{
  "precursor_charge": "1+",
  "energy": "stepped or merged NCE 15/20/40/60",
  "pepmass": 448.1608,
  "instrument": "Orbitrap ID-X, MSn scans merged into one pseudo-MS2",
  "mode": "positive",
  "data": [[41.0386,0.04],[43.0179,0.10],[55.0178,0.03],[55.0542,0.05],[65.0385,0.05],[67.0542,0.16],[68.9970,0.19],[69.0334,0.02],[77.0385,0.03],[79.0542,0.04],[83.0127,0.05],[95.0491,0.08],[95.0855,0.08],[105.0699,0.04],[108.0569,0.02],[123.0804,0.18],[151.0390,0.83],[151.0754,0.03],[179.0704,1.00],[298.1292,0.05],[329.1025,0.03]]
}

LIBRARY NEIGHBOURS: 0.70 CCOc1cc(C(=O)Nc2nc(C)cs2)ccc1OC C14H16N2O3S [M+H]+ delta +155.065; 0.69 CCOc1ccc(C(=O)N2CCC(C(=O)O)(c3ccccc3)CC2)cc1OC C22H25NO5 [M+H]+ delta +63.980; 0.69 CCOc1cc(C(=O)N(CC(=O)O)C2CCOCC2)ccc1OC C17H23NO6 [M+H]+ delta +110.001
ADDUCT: [M+H]+
FORMULA: C22H25NO9
RDBE: 11
CLASS: Depsides and depsidones
SMILES: Cc1cc(OC(=O)c2c(C)c(C)c(O)c(C)c2O)cc(O)c1C(=O)NC(C(=O)O)C(C)O
